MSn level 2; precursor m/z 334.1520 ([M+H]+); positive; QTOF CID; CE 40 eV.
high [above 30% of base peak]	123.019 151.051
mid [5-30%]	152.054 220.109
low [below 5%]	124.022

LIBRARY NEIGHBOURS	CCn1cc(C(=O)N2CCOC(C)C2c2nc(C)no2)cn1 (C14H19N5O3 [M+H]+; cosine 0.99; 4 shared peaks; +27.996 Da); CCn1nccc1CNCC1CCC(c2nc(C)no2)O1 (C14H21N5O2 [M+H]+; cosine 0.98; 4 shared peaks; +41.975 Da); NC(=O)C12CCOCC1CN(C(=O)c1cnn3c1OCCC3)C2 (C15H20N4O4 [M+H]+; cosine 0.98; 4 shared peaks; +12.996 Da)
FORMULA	C15H19N5O4
PRECURSOR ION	C15H20N5O4+
FRAGMENTS	220.109 C11H14N3O2+, 151.051 C7H7N2O2+, 123.019 C5H3N2O2+
GROUPS	amide, pyrazole
SMILES	Cn1cc(OC2COCC2NC(=O)c2cnn3c2OCCC3)cn1
